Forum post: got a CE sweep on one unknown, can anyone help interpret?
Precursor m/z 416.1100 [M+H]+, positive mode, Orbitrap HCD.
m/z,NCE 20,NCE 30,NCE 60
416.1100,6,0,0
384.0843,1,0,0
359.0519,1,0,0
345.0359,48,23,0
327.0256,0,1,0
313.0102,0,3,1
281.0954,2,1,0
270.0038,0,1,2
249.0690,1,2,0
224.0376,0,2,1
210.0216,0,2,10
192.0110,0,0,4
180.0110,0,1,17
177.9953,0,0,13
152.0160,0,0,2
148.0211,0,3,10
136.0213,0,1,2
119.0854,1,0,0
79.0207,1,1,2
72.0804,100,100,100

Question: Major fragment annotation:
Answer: 345.0359 C16H13N2O3S2+, 180.0110 C8H6NO2S+, 177.9953 C8H4NO2S+, 72.0804 C4H10N+
Question: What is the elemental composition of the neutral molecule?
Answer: C20H21N3O3S2
Question: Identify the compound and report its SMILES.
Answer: COC(=O)c1c(NC(=O)c2nc3ccccc3s2)sc2c1CCN(C(C)C)C2
